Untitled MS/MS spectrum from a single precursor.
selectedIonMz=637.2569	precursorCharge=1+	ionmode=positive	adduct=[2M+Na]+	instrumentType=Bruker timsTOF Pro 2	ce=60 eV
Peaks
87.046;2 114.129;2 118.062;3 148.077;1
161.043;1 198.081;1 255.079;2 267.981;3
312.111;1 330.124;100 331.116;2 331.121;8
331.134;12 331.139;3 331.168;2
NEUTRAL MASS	307.1332
PRECURSOR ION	C30H36F2N6NaO6+
FORMULA	C15H18FN3O3
RDBE	8
GROUPS	amide; alcohol; benzene ring; pyrazole; aryl fluoride
SMILES	Cc1cc(F)ccc1-n1ccc(C(=O)NC(C)(CO)CO)n1
NAME	N-(1,3-dihydroxy-2-methylpropan-2-yl)-1-(4-fluoro-2-methylphenyl)-1H-pyrazole-3-carboxamide
